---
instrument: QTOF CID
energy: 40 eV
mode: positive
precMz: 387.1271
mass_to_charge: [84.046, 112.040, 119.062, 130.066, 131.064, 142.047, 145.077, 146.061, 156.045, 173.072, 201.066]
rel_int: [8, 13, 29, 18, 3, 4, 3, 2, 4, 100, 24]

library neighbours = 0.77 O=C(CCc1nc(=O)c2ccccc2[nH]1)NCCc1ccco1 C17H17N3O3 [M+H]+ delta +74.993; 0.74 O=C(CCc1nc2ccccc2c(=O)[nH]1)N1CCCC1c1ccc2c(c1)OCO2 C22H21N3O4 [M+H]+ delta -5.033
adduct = [M+H]+
candidate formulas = C19H16F2N4O3 (+2.0 ppm), C27H15FN2 (-5.4 ppm), C12H13F3N10O2 (+6.0 ppm), C16H22F4O4S (+6.0 ppm), C11H23F5N4OS2 (-9.1 ppm); 147 CHNOPSFCl formulas within 10 ppm
formula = C19H16F2N4O3
smiles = C(Cc1nc(-c2ccccc2)no1)C(=O)NCC(=O)Nc1ccc(F)c(F)c1
name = N-{[(3,4-difluorophenyl)carbamoyl]methyl}-3-(3-phenyl-1,2,4-oxadiazol-5-yl)propanamide
